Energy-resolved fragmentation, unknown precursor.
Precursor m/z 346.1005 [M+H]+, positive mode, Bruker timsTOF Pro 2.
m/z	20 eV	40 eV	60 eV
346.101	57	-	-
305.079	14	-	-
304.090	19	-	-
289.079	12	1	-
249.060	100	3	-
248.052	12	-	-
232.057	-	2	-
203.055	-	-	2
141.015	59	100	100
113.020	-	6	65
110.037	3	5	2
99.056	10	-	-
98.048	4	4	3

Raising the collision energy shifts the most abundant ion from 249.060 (C13H9F2NO2+) to 141.015 (C7H3F2O+).
Formula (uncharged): C17H13F2N3O3. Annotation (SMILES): Cc1noc(COc2ccc(NC(=O)c3cc(F)ccc3F)cc2)n1.
